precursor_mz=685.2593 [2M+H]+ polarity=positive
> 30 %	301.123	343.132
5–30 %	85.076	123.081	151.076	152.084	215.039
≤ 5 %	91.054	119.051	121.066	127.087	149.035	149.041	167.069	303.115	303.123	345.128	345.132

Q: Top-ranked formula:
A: C15H22N2O5S
Q: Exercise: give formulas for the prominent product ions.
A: 343.132 C15H23N2O5S+; 151.076 C9H11O2+; 127.087 C6H11N2O+; 123.081 C8H11O+; 85.076 C4H9N2+
Q: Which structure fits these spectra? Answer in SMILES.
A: COc1cc(S(=O)(=O)N2CCN(C(C)=O)CC2)c(OC)cc1C
Q: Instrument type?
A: Bruker timsTOF Pro 2
Q: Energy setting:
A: 20/40/60 eV combined
Q: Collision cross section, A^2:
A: 255.5
